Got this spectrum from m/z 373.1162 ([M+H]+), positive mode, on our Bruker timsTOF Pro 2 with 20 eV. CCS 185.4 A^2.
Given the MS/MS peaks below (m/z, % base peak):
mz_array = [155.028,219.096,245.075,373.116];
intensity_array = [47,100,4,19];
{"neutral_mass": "372.1079", "formula": "C18H20N4OS2", "fragments": "245.075 C13H13N2OS+; 219.096 C12H15N2S+; 155.028 C6H7N2OS+", "smiles": "O=C(NCCc1nccs1)N1CCC(c2nc3ccccc3s2)CC1"}
